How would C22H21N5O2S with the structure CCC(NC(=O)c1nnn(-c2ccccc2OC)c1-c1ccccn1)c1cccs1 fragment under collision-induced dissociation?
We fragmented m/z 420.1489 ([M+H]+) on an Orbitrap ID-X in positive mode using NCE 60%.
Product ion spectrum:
97.010:100 125.042:60 236.058:42 180.068:10 210.079:10 193.076:9 208.063:6 195.091:5 251.081:5 223.087:5 104.049:5 220.063:4 91.054:3 145.039:2 168.081:2
